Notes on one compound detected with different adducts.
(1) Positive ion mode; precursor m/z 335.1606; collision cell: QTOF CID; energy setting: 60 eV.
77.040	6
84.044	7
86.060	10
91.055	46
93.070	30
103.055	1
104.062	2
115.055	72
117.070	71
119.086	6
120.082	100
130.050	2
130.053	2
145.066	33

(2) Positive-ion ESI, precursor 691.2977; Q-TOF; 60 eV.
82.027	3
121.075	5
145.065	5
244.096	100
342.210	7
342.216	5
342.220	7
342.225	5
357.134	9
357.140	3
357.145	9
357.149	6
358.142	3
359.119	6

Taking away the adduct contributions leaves 334.1533 from 335.1606 as [M+H]+, 334.1542 from 691.2977 as [2M+Na]+.
{"formula": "C17H22N2O5", "fragments": "from the [2M+Na]+ precursor, 244.096 C12H15NNaO3+; 145.065 C10H9O+; 121.075 C7H9N2+; 82.027 C2H5NNaO+", "smiles": "C(C(=O)N1CCOCC1C(=O)O)C(NC(C)=O)c1ccc(C)cc1"}
